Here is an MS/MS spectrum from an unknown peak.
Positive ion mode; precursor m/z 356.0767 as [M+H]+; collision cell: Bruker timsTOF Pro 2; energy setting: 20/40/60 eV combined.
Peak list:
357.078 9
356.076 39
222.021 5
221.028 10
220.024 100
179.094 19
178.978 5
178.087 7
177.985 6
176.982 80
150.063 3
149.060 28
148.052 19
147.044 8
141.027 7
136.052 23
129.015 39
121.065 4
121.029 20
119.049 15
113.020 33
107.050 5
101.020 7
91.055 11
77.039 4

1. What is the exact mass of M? 355.0690
2. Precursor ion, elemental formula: C16H16F2NO4S+
3. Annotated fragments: 220.024 C8H8F2NO2S+, 176.982 C6H3F2O2S+, 149.060 C9H9O2+, 136.052 C8H8O2+, 113.020 C6H3F2+
4. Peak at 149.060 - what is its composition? C9H9O2+
5. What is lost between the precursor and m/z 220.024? C8H8O2
6. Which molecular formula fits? C16H15F2NO4S
7. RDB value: 9
8. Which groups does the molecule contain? sulfonamide, benzene ring, aryl fluoride
9. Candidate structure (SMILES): CN(CC1COc2ccccc2O1)S(=O)(=O)c1ccc(F)cc1F
